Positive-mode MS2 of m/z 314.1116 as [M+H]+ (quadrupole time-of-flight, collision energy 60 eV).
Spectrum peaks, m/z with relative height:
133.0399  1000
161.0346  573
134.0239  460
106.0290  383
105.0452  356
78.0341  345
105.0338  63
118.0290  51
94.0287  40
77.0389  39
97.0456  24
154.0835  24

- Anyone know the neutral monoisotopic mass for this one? 313.1038
- What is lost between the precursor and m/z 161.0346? C6H10F3N
- Formula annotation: C14H14F3N3O2
- What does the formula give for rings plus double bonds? 8
- Identify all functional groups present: amide, furan, pyrazole, trifluoromethyl
- Structure, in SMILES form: CC1(CC(F)(F)F)CN(C(=O)c2c[nH]nc2-c2ccoc2)C1
